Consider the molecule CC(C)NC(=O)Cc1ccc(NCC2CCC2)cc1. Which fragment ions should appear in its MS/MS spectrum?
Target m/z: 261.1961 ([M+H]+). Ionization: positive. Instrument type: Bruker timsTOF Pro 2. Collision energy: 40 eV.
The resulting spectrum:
106.0657 100 C7H8N+
174.1285 44 C12H16N+
146.0972 5 C10H12N+
77.0392 2 C6H5+
79.0549 2 C6H7+
134.0609 2 C8H8NO+
CCS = 174.0
